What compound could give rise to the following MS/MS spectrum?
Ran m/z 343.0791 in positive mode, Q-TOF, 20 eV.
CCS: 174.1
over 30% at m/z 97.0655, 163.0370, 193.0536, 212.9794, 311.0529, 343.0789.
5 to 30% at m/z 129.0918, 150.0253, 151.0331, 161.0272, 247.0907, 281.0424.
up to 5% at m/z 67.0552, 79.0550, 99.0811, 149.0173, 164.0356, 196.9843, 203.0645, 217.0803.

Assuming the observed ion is [M+H]+, M is 343.0791 - 1.0073 = 342.0718 Da.
A 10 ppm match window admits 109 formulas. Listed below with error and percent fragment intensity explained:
C13H16FN4O2PS +0.8 ppm, 86%
C12H12F2N6O2S +2.3 ppm, 91%
C14H18N2O4S2 +3.0 ppm, 100%
The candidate C14H18N2O4S2 wins on explained fragment intensity; error +3.0 ppm, RDBE 7.
Given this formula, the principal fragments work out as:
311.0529 C13H15N2O3S2+, loss of methanol (CH4O)
212.9794 C7H5N2O2S2+, loss of C7H14O2
193.0536 C7H13O4S+, loss of C7H6N2S
161.0272 C6H9O3S+, loss of C8H10N2OS
151.0331 C7H7N2S+, loss of C7H12O4S
150.0253 C7H6N2S+, loss of C7H13O4S
97.0655 C6H9O+, loss of C8H10N2O3S2
Fragment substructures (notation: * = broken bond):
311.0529 *C(CS(=O)(=O)Nc1nsc2ccccc12)C1CCOC1
212.9794 *S(=O)(=O)Nc1nsc2ccccc12
193.0536 *S(=O)(=O)CC(OC)C1CCOC1
161.0272 *C(CS(*)(=O)=O)C1CCOC1
It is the C14H18N2O4S2 compound drawn as COC(CS(=O)(=O)Nc1nsc2ccccc12)C1CCOC1.
